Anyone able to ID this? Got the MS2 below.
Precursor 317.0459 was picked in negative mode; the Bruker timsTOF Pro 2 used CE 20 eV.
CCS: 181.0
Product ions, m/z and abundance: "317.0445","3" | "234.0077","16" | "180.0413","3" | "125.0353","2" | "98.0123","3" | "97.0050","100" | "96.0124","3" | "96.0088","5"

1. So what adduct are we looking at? [M-H]-
2. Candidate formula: C14H11ClN4O3
3. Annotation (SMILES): Cc1cc(C(=O)NCc2nc(-c3ccc(Cl)cc3)no2)on1
